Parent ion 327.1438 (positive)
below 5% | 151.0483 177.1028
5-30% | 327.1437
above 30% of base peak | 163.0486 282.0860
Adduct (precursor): [M+H]+. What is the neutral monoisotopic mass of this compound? 326.1354. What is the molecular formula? C15H17F3N4O. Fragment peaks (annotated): 282.0860 C13H11F3N3O+; 163.0486 C6H6F3N2+. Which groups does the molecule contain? amide; aniline nitrogen; benzene ring; imidazole; trifluoromethyl. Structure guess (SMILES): CN(C)C(=O)c1cccc(NCc2nccn2CC(F)(F)F)c1. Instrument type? Bruker timsTOF Pro 2. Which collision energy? 20 eV. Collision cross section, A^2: 167.4.
